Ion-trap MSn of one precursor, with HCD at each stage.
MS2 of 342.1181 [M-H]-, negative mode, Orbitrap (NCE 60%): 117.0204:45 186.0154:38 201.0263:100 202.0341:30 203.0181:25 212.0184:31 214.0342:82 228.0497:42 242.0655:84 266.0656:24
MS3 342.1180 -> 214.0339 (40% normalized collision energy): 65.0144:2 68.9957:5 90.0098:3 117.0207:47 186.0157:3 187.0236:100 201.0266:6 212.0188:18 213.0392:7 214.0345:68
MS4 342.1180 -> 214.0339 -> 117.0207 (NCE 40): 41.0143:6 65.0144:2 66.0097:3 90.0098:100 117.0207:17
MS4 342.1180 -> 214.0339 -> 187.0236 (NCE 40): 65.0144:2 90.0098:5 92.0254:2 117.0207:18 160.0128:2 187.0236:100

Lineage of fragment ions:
C14H15F3N5O2- -(C7H12O2)-> C7H3F3N5- -(C2H2F3N)-> C5HN4-
C14H15F3N5O2- -(C7H12O2)-> C7H3F3N5- -(CHN)-> C6H2F3N4-
Q: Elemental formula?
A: C14H16F3N5O2
Q: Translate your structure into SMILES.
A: FC(F)(F)c1nc(N2CCOC3(CCCOC3)C2)c2[nH]cnc2n1
